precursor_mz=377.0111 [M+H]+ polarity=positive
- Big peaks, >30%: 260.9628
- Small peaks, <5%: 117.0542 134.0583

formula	C11H13IN4O3
fragments	260.9628 C6H6IN4+
groups	alcohol; pyrimidine
smiles	Nc1ncnc2c1c(I)cn2C1CC(O)C(CO)O1
instrument	Orbitrap ID-X
collision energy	NCE 30
